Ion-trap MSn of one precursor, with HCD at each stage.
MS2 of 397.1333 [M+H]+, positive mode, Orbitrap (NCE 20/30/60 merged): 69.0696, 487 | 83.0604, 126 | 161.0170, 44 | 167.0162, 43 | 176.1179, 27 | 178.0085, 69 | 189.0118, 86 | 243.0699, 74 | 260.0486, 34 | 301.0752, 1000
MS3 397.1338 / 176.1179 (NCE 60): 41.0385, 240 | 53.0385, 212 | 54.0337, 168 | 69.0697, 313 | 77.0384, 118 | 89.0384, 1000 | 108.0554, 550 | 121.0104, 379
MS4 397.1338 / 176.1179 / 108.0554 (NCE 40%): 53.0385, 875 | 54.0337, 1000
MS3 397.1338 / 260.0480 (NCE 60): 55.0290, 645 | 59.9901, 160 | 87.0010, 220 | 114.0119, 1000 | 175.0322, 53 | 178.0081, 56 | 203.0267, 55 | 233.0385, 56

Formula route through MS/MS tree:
C20H21N4O3S+, minus C10H7NO3S gives C10H14N3+, minus C5H8 gives C5H6N3+
1. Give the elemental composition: C20H20N4O3S
2. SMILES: Cc1cc(NC(=O)C2CCCC2)n(-c2nc(-c3ccc4c(c3)OCO4)cs2)n1
